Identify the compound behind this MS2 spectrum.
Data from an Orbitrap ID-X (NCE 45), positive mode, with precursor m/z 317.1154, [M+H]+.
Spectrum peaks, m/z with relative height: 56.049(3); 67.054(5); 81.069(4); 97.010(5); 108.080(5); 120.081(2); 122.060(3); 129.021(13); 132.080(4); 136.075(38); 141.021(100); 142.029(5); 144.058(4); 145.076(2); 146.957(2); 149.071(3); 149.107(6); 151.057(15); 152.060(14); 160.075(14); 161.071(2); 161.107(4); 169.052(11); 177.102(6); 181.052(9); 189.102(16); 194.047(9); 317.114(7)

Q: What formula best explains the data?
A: C16H17ClN4O
Q: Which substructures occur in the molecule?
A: aniline nitrogen; pyridine; aryl chloride
Q: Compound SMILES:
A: O=c1cc2c(nn1CC1CN(c3ccncc3Cl)C1)CCC2
